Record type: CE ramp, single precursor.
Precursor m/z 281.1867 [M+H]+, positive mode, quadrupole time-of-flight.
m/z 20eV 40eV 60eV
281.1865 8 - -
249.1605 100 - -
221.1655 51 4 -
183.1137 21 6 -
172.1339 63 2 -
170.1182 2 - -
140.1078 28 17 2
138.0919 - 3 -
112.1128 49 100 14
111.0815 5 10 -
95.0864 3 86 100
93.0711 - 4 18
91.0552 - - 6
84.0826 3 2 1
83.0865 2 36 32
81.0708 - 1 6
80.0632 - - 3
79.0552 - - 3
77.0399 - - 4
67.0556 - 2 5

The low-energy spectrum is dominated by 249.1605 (C14H21N2O2+), the high-energy spectrum by 95.0864 (C7H11+).
FRAGMENTS: 249.1605 C14H21N2O2+; 221.1655 C13H21N2O+; 183.1137 C9H15N2O2+; 172.1339 C9H18NO2+; 140.1078 C8H14NO+; 112.1128 C7H14N+; 111.0815 C7H11O+; 95.0864 C7H11+
FORMULA: C15H24N2O3
SMILES: COC(=O)C1(CNC(=O)NC2CC=CC2)CCCCC1
NAME: methyl 1-({[(cyclopent-3-en-1-yl)carbamoyl]amino}methyl)cyclohexane-1-carboxylate
